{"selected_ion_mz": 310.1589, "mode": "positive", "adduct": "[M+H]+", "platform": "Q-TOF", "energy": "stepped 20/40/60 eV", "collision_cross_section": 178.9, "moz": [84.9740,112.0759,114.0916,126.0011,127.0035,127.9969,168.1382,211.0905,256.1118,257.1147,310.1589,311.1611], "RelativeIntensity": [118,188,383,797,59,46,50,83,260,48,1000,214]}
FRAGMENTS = 256.1118 C11H18N3O2S+, 126.0011 C5H4NOS+, 114.0916 C6H12NO+
FORMULA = C15H23N3O2S
NAME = N-(cyclopropylmethyl)-3-methyl-N-[(4-methylmorpholin-2-yl)methyl]-1,2-thiazole-4-carboxamide
SMILES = Cc1nscc1C(=O)N(CC1CC1)CC1CN(C)CCO1
